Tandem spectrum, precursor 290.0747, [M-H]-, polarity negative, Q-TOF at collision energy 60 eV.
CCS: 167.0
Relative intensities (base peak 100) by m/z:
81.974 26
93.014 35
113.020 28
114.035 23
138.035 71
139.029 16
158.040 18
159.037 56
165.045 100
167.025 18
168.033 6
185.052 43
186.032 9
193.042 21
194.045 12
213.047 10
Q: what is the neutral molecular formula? C14H11F2N3O2. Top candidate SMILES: CNC(=O)c1cnc(C=Cc2cccc(F)c2F)[nH]c1=O. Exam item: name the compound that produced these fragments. 2-[2-(2,3-difluorophenyl)ethenyl]-N-methyl-6-oxo-1,6-dihydropyrimidine-5-carboxamide.
